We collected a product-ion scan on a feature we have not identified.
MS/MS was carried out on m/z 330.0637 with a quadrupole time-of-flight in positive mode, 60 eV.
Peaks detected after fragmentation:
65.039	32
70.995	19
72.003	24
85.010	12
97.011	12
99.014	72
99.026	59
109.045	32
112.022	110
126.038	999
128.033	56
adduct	[M+H]+
formula	C14H16FNO3S2
groups	methoxy; benzene ring; thiazole; aryl fluoride
smiles	c1c(F)ccc(OC)c1CS(=O)(=O)CCc1scnc1C
